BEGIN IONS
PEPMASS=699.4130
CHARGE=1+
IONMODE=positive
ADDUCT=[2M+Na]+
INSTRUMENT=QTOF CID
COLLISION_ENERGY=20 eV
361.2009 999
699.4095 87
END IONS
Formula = C20H26N4O
Fragments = 361.2009 C20H26N4NaO+
Rdbe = 10
